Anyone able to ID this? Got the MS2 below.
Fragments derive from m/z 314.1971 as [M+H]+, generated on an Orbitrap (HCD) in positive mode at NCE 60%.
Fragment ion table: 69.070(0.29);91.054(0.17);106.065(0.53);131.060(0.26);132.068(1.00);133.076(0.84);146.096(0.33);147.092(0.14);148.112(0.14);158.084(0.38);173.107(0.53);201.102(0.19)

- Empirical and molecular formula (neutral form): C17H23N5O
- SMILES: CC(C)c1ccc(-n2nnc(C(=O)NC3CCCC3)c2N)cc1
- State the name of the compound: 5-amino-N-cyclopentyl-1-(4-isopropylphenyl)-1H-1,2,3-triazole-4-carboxamide
